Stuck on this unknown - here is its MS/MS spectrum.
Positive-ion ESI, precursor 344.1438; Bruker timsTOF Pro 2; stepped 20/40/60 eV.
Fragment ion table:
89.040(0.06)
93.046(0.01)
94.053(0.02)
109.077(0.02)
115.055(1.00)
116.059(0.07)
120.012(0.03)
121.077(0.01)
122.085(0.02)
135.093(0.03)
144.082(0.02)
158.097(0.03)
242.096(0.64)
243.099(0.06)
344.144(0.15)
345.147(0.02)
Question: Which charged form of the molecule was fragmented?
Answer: [M+H]+
Question: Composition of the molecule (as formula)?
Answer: C18H21N3O2S
Question: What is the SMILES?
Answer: CCn1cc(C2CS(=O)(=O)CCN2CC#Cc2ccccc2)cn1
Question: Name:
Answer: 3-(1-ethyl-1H-pyrazol-4-yl)-4-(3-phenylprop-2-yn-1-yl)-1lambda6-thiomorpholine-1,1-dione
